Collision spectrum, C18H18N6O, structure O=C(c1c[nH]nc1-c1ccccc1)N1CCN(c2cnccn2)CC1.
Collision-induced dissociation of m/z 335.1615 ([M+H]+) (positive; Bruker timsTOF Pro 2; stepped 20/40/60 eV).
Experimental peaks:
77.038; 0.04
116.050; 0.06
122.072; 0.09
144.045; 0.16
165.114; 0.13
171.056; 1.00
335.162; 0.19
Ion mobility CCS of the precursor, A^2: 170.3
